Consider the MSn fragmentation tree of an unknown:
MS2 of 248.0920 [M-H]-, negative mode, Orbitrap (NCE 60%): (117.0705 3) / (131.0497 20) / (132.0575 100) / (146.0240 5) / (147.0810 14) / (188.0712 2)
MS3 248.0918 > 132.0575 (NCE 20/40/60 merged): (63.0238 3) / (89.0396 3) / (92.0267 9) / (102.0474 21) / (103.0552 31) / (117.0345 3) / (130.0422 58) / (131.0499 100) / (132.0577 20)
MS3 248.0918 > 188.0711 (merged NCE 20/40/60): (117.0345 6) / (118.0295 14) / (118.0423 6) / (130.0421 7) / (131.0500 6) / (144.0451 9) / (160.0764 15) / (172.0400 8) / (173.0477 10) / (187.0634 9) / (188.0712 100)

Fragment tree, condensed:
C13H14NO4- -(C4H6NO3)-> C9H8O-
C13H14NO4- -(C2H4O2)-> C11H10NO2-
Provide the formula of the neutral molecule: C13H15NO4
Deduced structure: COc1cccc(C2C(C(=O)O)CC(=O)N2C)c1
